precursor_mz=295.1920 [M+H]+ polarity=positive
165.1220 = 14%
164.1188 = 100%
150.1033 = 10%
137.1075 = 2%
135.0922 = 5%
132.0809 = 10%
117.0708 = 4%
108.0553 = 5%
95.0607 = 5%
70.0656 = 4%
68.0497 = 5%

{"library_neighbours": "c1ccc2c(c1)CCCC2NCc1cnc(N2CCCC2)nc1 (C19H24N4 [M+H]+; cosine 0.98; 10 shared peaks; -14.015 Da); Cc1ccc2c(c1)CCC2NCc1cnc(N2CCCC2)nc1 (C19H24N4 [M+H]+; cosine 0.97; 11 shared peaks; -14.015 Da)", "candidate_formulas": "C18H22N4 (+0.9 ppm), C8H20F2N10 (+2.3 ppm), C15H23FN4O (-2.9 ppm); 15 CHNOPSFCl formulas within 10 ppm", "formula": "C18H22N4", "smiles": "c1ccc2c(c1)CCC2NCc1cnc(N2CCCC2)nc1", "instrument": "Bruker timsTOF Pro 2", "collision_energy": "40 eV", "ccs": "168.6"}
